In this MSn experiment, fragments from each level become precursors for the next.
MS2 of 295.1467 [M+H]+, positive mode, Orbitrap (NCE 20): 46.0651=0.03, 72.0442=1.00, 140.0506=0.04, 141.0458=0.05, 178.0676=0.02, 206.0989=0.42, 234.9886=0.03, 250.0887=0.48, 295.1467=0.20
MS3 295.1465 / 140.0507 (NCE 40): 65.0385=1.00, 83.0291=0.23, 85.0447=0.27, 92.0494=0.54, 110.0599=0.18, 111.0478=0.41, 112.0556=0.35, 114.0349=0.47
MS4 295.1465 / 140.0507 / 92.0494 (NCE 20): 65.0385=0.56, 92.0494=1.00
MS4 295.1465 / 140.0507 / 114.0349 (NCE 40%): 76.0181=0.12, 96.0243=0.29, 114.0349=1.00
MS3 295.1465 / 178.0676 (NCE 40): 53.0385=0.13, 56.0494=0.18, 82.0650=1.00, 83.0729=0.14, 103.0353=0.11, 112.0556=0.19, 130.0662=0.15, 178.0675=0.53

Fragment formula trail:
C12H21F2N2O4+, minus C5H11NO2 gives C7H10F2NO2+
1. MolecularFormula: C12H20F2N2O4
2. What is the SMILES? CCOC(=O)C(F)(F)C1(O)CCN(C(=O)N(C)C)CC1
